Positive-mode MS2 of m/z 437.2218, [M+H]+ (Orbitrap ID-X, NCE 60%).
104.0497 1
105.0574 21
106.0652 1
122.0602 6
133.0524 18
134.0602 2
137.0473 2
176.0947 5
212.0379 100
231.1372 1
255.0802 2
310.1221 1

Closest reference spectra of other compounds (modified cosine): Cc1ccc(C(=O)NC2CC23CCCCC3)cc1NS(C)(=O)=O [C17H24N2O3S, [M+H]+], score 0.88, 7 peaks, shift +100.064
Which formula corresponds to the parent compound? C21H32N4O4S
Notes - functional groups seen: amide; tertiary amine; aniline nitrogen; sulfonamide; benzene ring; piperazine
Any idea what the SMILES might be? Cc1ccc(C(=O)N2CCN(CC(=O)N3CCCCCC3)CC2)cc1NS(C)(=O)=O
